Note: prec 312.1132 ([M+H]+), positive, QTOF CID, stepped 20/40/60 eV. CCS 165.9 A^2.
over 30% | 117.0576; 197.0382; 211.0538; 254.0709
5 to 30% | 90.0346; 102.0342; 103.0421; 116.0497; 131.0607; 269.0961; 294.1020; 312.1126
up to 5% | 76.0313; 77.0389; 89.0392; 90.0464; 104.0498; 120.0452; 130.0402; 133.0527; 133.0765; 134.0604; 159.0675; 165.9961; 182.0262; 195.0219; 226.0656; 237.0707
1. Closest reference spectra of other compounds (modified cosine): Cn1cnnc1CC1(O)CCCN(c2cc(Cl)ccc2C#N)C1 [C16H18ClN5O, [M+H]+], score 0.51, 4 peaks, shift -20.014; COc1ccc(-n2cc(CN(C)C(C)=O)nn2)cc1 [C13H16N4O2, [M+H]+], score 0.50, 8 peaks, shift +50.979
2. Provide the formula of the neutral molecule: C12H17N5O3S
3. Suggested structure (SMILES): n1nnn(C)c1-c1cccc(S(=O)(=O)N(C)C(C)CO)c1
